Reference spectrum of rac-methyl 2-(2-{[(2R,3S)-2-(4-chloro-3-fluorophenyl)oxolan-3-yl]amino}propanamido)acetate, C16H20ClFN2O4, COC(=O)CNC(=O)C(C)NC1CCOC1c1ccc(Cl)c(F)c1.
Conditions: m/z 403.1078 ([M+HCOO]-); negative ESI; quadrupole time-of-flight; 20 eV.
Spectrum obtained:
127.051 : 6%
159.077 : 8%
197.094 : 8%
325.076 : 33%
326.075 : 3%
357.102 : 100%
